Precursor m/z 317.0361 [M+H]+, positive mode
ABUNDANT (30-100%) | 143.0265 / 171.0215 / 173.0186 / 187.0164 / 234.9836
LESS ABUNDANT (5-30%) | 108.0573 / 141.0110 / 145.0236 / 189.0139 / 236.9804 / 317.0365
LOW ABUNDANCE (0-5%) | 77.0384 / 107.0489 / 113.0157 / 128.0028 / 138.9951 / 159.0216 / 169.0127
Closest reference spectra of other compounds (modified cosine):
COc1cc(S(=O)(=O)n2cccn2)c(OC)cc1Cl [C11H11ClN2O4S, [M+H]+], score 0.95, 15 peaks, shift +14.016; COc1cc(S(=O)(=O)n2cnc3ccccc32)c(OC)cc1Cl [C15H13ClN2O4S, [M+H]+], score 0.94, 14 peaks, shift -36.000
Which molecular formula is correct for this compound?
C12H13ClN2O4S
Notes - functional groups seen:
methoxy; benzene ring; pyrazole; aryl chloride
Molecular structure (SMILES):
COc1cc(S(=O)(=O)n2ccc(C)n2)c(OC)cc1Cl
MS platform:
Bruker timsTOF Pro 2
Energy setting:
20 eV
CCS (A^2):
164.7
